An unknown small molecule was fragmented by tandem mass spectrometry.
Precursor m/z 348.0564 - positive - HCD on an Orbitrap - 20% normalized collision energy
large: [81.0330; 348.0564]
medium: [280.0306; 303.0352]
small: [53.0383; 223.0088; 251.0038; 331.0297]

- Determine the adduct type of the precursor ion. [M+H]+
- Monoisotopic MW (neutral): 347.0495
- Fragmentation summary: 280.0306 C12H11ClN3OS+; 223.0088 C10H8ClN2S+; 81.0330 C5H5O+
- Peak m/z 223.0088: C10H8ClN2S+
- Best-fit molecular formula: C16H14ClN3O2S
- Anyone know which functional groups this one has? amide; aniline nitrogen; benzene ring; furan; thiazole; aryl chloride
- Putative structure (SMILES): O=C(Cc1csc(Nc2cccc(Cl)c2)n1)NCc1ccco1
